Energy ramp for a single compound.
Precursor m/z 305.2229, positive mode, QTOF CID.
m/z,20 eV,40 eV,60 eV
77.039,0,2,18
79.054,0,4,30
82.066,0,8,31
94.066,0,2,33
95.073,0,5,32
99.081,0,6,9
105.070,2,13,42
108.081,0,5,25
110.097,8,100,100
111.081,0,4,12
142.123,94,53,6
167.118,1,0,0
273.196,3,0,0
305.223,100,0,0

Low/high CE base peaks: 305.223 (C18H29N2O2+) / 110.097 (C7H12N+).
1. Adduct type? [M+H]+
2. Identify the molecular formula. C18H28N2O2
3. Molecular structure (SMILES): COC1CCCN(CC(=O)N(C)Cc2ccccc2C)CC1
